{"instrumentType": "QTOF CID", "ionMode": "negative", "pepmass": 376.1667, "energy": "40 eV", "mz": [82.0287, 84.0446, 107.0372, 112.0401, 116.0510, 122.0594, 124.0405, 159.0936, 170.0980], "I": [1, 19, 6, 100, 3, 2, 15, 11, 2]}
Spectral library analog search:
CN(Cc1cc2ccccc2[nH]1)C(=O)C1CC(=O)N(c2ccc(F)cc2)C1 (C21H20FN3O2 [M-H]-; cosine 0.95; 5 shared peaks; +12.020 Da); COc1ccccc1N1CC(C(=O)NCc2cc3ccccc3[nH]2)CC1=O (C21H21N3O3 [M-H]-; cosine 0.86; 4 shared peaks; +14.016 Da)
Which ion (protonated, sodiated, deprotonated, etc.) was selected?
[M-H]-
Molecular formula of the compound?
C22H23N3O3
Which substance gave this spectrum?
N-[(1H-indol-2-yl)methyl]-1-(4-methoxyphenyl)-N-methyl-5-oxopyrrolidine-3-carboxamide
Please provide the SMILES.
COc1ccc(N2CC(C(=O)N(C)Cc3cc4ccccc4[nH]3)CC2=O)cc1
